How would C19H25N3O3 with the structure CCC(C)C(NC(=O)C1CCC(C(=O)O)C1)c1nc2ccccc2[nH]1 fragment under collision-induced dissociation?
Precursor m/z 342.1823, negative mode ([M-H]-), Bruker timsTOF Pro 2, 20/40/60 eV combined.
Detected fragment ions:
peaks = [(342.1829, 999, "C19H24N3O3-"), (202.1352, 481, "C12H16N3-"), (138.0565, 216, "C7H8NO2-"), (156.0672, 141, "C7H10NO3-"), (117.0461, 92, "C7H5N2-"), (112.0769, 91, "C6H10NO-"), (324.1717, 83, "C19H22N3O2-"), (185.1090, 70, "C12H13N2-"), (144.0570, 65, "C8H6N3-"), (298.1934, 20, "C18H24N3O-")]
Ion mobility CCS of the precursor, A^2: 184.8
